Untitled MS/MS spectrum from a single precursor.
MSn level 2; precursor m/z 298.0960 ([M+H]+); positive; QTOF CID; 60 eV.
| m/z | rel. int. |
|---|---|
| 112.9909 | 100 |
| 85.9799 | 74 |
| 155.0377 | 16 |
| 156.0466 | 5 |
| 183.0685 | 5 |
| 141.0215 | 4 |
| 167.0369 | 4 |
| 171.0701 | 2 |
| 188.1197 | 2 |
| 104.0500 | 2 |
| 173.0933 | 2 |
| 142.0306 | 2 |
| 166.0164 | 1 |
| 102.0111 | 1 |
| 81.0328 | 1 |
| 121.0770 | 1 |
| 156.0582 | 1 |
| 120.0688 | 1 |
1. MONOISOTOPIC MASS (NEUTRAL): 297.0880
2. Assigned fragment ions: 167.0369 C8H8ClN2+; 155.0377 C7H8ClN2+; 141.0215 C6H6ClN2+; 112.9909 C4H2ClN2+
3. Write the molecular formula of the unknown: C13H16ClN3O3
4. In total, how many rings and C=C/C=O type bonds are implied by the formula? 7
5. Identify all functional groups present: carboxylic acid; amide; pyrimidine; aryl chloride
6. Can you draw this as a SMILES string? CC(C)c1ncc(Cl)c(C(=O)NC2(C(=O)O)CCC2)n1
